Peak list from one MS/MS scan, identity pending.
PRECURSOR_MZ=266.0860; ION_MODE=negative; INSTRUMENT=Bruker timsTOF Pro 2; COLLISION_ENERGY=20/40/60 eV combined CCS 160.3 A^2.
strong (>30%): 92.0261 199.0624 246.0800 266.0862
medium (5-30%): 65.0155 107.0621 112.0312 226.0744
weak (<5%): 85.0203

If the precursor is [M-H]-, then M = 266.0860 + 1.0073 = 267.0933 Da.
With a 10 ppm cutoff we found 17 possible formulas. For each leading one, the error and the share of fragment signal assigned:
C11H11F2N5O +0.4 ppm, 95%
C8H12F3N5O2 -3.9 ppm, 95%
C7H18N5O2PS +5.2 ppm, 81%
NOTE: C11H11F2N5O and C8H12F3N5O2 tie on coverage -> reporting C11H11F2N5O (+0.4 ppm, RDBE 8)
Can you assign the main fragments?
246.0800 C11H9FN5O-, loss of hydrogen fluoride (FH)
226.0744 C11H8N5O-, loss of F2H2
199.0624 C10H7N4O-, loss of CH3F2N
112.0312 C4H3FN3-, loss of C7H7FN2O
Pieces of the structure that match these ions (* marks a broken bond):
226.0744 *C(*)n1cc(NC(=O)c2cc(C3CC3)[nH]n2)cn1
Match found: C11H11F2N5O / c1c(C(=O)Nc2cnn(C(F)F)c2)n[nH]c1C1CC1
